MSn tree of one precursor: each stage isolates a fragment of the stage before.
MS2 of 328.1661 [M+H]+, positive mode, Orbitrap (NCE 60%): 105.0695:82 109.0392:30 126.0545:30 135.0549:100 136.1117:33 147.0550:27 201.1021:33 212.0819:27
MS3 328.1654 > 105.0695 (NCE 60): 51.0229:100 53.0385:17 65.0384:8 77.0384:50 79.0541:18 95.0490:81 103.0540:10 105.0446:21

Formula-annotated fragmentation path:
C18H22N3O3+ -(C10H13N3O3)-> C8H9+
What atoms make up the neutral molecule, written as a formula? C18H21N3O3
Output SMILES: CN1CC2(CC3CCC(C2)N3c2nc3ccccc3o2)OCC1=O
